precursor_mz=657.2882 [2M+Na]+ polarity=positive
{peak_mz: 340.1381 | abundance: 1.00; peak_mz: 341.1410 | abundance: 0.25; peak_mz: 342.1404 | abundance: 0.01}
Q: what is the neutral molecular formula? C15H19N5O3. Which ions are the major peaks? 340.1381 C15H19N5NaO3+. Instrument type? Bruker timsTOF Pro 2. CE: 60 eV. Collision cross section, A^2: 258.1.
